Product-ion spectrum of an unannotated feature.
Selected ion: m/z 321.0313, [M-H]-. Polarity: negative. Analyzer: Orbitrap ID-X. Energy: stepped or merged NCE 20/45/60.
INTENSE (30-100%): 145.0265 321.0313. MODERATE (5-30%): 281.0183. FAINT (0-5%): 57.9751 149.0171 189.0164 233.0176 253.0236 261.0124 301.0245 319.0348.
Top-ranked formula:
C15H9F3N2OS
Elucidated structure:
O=C(Nc1nc2ccccc2s1)c1ccccc1C(F)(F)F
